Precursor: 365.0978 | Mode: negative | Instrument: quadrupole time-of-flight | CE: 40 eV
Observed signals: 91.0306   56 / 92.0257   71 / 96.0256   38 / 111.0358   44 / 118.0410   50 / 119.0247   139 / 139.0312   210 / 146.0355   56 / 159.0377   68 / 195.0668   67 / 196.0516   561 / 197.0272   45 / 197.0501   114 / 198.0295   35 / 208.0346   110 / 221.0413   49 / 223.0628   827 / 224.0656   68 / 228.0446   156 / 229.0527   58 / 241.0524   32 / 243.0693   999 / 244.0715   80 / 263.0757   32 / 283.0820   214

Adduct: [M-H]-
Formula: C15H13F3N6O2
Smiles: FC(F)(F)C1(c2nc(-c3ccccn3)no2)CCN(Cc2cnon2)C1
